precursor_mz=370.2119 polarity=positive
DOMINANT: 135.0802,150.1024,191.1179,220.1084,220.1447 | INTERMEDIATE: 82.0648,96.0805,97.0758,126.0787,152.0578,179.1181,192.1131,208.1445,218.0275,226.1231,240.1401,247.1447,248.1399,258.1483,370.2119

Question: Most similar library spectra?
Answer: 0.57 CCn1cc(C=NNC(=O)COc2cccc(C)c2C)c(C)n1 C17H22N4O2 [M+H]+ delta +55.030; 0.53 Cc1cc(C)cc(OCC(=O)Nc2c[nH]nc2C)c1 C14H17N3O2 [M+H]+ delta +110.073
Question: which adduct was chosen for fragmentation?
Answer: [M+H]+
Question: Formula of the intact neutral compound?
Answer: C21H27N3O3
Question: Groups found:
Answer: amide, benzene ring, pyrrolidine
Question: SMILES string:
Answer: C1CC2CCN(C(=O)COc3cc(C)ccc3C)C12c1nnc(C(C)C)o1
Question: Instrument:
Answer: Orbitrap ID-X
Question: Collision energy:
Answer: NCE 30%
